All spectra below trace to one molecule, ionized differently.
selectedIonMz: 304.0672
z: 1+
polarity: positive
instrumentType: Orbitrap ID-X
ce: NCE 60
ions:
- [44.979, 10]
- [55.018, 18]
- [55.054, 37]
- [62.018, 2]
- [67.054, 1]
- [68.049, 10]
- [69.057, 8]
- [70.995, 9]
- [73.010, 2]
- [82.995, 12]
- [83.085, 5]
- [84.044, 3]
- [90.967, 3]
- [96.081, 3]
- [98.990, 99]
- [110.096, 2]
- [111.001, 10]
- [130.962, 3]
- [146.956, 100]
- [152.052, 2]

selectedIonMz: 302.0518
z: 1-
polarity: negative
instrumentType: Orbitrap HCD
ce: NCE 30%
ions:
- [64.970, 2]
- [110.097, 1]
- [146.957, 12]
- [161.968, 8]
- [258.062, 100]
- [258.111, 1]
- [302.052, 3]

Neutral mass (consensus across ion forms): 303.0599 from 304.0672 as [M+H]+; 303.0591 from 302.0518 as [M-H]-
Question: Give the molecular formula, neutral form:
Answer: C12H17NO4S2
Question: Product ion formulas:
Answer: from the [M+H]+ precursor, 146.956 C4H3O2S2+; 82.995 C4H3S+; 68.049 C4H6N+; 55.054 C4H7+; 55.018 C3H3O+
Question: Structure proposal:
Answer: CC(C)C1(C(=O)O)CCN(S(=O)(=O)c2cccs2)C1
